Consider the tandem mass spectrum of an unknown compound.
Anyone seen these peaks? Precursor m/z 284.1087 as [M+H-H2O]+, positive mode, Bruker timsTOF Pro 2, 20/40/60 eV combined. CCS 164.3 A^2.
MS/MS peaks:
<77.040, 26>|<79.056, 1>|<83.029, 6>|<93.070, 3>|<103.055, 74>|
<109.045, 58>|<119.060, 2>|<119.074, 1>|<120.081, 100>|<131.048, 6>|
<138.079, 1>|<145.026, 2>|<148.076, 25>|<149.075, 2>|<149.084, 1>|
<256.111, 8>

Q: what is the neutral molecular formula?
C17H16FNO3
Structural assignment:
C(=O)(O)C(CNC(=O)Cc1ccc(F)cc1)c1ccccc1
